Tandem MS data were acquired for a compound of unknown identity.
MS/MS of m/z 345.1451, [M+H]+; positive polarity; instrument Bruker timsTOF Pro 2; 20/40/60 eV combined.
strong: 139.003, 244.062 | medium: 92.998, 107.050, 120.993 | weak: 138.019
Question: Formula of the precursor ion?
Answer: C18H21N2O5+
Question: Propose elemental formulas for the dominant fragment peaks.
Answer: 244.062 C13H10NO4+, 139.003 C6H3O4+, 92.998 C5HO2+
Question: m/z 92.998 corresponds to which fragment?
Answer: C5HO2+
Question: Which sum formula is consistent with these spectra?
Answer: C18H20N2O5
Question: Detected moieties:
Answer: carboxylic acid, amide, benzene ring, furan
Question: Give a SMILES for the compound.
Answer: CC(C)N(Cc1ccc(NC(=O)c2cc(C(=O)O)co2)cc1)C(C)=O
